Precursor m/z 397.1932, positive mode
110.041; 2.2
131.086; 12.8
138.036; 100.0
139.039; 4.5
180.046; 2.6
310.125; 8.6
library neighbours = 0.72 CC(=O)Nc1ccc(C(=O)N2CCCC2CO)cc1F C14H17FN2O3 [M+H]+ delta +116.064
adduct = [M+H]+
candidate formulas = C20H32ClF3S (-1.5 ppm), C23H25FN2O3 (+2.5 ppm), C17H27F3N2O5 (-3.2 ppm), C16H30FN2O6P (+8.5 ppm); 90 CHNOPSFCl formulas within 10 ppm
formula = C23H25FN2O3
fragments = 310.125 C19H17FNO2+; 138.036 C7H5FNO+; 131.086 C10H11+
neutral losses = C4H9NO (morpholine) to 310.125
smiles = O=C(CC1CCCc2ccccc21)Nc1ccc(C(=O)N2CCOCC2)c(F)c1
name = N-[3-fluoro-4-(morpholine-4-carbonyl)phenyl]-2-(1,2,3,4-tetrahydronaphthalen-1-yl)acetamide
instrument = Bruker timsTOF Pro 2
collision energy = 40 eV
ccs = 199.2
